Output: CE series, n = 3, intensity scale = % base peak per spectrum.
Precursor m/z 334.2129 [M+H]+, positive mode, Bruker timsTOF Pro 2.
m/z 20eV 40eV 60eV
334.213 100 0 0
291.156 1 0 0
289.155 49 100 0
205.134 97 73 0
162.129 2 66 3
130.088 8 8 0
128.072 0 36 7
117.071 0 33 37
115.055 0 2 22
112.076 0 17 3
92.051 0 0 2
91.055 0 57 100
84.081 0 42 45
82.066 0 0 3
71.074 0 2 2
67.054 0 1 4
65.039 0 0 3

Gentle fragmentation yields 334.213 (C18H28N3O3+) as the main ion, while stronger fragmentation makes 91.055 (C7H7+) the main ion.
1. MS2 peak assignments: 289.155 C16H21N2O3+; 205.134 C12H17N2O+; 162.129 C11H16N+; 128.072 C6H10NO2+; 117.071 C9H9+; 115.055 C9H7+; 112.076 C6H10NO+; 91.055 C7H7+
2. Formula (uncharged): C18H27N3O3
3. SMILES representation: O=C(O)C1CCCN(C(=O)NC(Cc2ccccc2)CN(C)C)C1
4. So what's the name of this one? (3R)-1-{[1-(dimethylamino)-3-phenylpropan-2-yl]carbamoyl}piperidine-3-carboxylic acid
